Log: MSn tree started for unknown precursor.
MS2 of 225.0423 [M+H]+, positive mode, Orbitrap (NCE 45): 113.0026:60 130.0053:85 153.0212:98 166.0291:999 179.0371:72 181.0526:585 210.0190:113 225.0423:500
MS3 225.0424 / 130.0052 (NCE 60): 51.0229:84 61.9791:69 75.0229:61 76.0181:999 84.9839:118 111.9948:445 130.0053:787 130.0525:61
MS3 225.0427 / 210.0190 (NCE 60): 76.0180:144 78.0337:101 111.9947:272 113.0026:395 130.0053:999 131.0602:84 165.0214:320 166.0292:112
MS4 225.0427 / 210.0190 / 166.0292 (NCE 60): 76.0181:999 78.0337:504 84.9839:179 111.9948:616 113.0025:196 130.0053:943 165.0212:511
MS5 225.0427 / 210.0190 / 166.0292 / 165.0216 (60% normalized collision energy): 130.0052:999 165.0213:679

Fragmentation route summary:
C10H10ClN2O2+, minus CH3 gives C9H7ClN2O2+, minus CO2 gives C8H7ClN2+, minus H gives C8H6ClN2+
Formula: C10H9ClN2O2
Smiles: CCc1nc2ccc(Cl)cn2c1C(=O)O
